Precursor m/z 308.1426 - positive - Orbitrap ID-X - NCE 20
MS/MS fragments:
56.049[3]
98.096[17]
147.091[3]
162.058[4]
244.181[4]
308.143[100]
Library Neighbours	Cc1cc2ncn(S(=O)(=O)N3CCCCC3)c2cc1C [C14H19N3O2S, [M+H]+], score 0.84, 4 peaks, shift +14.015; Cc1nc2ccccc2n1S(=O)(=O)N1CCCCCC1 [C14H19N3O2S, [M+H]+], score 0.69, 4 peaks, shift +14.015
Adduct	[M+H]+
Neutral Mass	307.1354
Candidate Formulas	C15H21N3O2S (-0.4 ppm), C9H20F3N3O5 (-0.6 ppm), C14H23ClFNO3 (+0.9 ppm), C10H22ClN7S (+2.4 ppm), C12H22FN3O3S (-4.1 ppm); 15 CHNOPSFCl formulas within 5 ppm
Formula	C15H21N3O2S
Fragments	162.058 C6H12NO2S+; 98.096 C6H12N+; 56.049 C3H6N+
Name	5,6-dimethyl-1-[(4-methyl-1-piperidinyl)sulfonyl]-1H-benzimidazole
Smiles	Cc1cc2ncn(S(=O)(=O)N3CCC(C)CC3)c2cc1C
